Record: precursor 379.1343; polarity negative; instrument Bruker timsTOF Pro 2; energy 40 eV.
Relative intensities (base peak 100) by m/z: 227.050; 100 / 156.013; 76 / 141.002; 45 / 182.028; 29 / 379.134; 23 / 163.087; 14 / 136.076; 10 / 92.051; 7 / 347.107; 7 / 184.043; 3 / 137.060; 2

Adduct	[M-H]-
Neutral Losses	CH4O (methanol) to 347.107
Formula	C18H24N2O5S
Smiles	COC(=O)C1C2CCC(C2)C1NC(=O)C(C)NS(=O)(=O)c1ccccc1
